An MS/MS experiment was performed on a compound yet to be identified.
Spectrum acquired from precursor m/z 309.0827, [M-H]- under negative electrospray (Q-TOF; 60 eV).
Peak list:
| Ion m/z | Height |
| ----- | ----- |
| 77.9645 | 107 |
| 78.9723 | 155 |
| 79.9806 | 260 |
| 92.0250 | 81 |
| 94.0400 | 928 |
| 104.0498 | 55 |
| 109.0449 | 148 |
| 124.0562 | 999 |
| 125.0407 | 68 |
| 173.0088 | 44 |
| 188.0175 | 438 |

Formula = C13H15FN4O2S
Smiles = Cc1cc(S(=O)(=O)NCCNc2ncccn2)ccc1F
Name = 4-fluoro-3-methyl-N-{2-[(pyrimidin-2-yl)amino]ethyl}benzene-1-sulfonamide
